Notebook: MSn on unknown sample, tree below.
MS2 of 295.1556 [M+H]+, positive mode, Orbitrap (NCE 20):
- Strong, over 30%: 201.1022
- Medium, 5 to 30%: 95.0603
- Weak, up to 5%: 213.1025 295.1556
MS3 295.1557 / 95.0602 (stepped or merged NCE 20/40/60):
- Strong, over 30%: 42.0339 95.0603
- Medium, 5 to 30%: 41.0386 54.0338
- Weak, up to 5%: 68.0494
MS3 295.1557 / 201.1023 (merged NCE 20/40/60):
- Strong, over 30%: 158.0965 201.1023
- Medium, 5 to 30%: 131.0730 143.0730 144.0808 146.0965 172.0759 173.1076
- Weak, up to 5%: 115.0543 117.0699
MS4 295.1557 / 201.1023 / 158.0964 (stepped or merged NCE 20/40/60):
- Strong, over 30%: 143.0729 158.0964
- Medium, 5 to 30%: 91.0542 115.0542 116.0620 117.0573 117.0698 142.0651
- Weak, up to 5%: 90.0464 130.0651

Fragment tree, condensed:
C17H19N4O+, minus C12H12N2O gives C5H7N2+
C17H19N4O+, minus C5H6N2 gives C12H13N2O+, minus CHNO gives C11H12N+
Question: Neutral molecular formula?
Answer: C17H18N4O
Question: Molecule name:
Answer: alosetron
Question: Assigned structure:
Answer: Cc1[nH]cnc1CN1CCc2c(c3ccccc3n2C)C1=O
